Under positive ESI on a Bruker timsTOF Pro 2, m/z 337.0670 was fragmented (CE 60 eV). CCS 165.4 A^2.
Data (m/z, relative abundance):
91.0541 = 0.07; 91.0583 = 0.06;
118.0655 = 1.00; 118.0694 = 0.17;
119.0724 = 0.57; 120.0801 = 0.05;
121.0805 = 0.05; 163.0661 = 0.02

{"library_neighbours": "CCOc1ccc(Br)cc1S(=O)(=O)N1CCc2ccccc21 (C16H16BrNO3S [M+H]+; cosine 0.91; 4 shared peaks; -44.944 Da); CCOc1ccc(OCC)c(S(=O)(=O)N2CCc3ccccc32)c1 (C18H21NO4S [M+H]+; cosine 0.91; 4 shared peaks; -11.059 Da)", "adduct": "[M+H]+", "candidate_formulas": "C11H12F3N4O3P (-0.6 ppm), C15H16N2O3S2 (-1.5 ppm), C26H8O (+6.6 ppm); 113 CHNOPSFCl formulas within 10 ppm", "formula": "C15H16N2O3S2", "precursor_ion": "C15H17N2O3S2+", "groups": "amide, aniline nitrogen, sulfonamide, benzene ring, thiophene", "smiles": "CC(=O)NCc1ccc(S(=O)(=O)N2CCc3ccccc32)s1", "name": "N-{[5-(2,3-dihydro-1H-indole-1-sulfonyl)thiophen-2-yl]methyl}acetamide"}
